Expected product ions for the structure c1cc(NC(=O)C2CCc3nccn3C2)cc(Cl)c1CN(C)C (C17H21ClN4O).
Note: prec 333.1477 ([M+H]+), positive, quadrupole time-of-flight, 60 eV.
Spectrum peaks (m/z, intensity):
81.0456:7 82.0529:5 95.0610:5 106.0540:10 107.0608:7 119.0609:5 121.0769:100 123.0024:3 140.0268:23 149.0710:11
Collision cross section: 188.6
